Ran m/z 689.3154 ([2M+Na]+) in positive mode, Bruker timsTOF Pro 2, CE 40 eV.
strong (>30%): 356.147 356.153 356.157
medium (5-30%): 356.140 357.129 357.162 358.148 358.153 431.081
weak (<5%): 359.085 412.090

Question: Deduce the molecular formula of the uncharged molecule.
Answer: C16H23N5OS
